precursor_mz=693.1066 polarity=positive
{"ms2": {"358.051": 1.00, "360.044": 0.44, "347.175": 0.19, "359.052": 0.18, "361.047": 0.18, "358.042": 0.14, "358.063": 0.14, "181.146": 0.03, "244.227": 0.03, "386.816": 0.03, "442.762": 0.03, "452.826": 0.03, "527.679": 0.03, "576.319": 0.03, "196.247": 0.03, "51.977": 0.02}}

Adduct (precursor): [2M+Na]+. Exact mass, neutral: 335.0594. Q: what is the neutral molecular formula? C13H18ClNO5S. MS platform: Bruker timsTOF Pro 2. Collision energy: 40 eV. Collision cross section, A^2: 247.7.
